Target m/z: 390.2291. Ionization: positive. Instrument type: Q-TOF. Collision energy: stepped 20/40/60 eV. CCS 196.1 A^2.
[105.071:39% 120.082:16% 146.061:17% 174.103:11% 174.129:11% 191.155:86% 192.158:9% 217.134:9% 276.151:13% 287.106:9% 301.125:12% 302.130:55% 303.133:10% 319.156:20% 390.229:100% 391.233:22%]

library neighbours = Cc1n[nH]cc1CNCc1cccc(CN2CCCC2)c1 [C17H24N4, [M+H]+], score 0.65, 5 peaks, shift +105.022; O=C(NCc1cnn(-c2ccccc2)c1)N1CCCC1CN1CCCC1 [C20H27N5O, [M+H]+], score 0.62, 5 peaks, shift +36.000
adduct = [M+H]+
candidate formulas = C23H27N5O (+0.7 ppm), C15H31N7O3S (+2.3 ppm), C14H34Cl2FN7 (-4.8 ppm), C17H32ClN5O3 (+6.3 ppm), C23H32FNOS (+7.6 ppm); 46 CHNOPSFCl formulas within 10 ppm
formula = C23H27N5O
smiles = Cn1cc(-c2ccccc2)c(NC(=O)NCc2cccc(CN3CCCC3)c2)n1
